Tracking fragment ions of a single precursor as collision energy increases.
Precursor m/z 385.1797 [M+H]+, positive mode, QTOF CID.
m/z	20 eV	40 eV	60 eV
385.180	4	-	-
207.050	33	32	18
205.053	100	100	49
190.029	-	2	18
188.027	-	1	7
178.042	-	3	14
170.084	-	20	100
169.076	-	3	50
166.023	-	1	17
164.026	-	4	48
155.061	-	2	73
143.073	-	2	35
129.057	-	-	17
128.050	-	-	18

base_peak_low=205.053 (C11H10ClN2+); base_peak_high=170.084 (C11H10N2+)
1. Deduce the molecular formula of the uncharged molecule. C21H25ClN4O
2. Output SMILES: Cn1ccc(C(NC(=O)N2CC3C4CCC(C4)C3C2)c2ccc(Cl)cc2)n1
